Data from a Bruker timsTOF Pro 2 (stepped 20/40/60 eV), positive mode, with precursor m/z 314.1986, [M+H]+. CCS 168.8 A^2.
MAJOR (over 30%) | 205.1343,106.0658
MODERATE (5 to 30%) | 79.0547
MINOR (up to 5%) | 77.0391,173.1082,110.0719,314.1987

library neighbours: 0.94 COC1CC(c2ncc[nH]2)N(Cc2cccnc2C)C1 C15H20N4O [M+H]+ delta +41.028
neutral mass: 313.1903
candidate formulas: C17H23N5O (+3.4 ppm), C14H27N5OS (-7.4 ppm), C14H29F2NO2S (+8.4 ppm); 15 CHNOPSFCl formulas within 10 ppm
formula: C17H23N5O
fragments: 205.1343 C12H17N2O+; 173.1082 C11H13N2+; 110.0719 C5H8N3+; 106.0658 C7H8N+; 77.0391 C6H5+
groups: methoxy, tertiary amine, pyridine, pyrrolidine
smiles: COC1CC(c2nnc3n2CCC3)N(Cc2cccnc2C)C1
